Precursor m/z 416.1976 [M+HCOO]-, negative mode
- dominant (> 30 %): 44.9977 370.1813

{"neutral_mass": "371.1991", "formula": "C16H29N5O3S", "rdbe": "5", "smiles": "c1ncc(C(C(=O)N2CCC(N(CC)S(C)(=O)=O)CC2)N(C)C)n1C", "instrument": "Orbitrap ID-X", "collision_energy": "NCE 20%"}
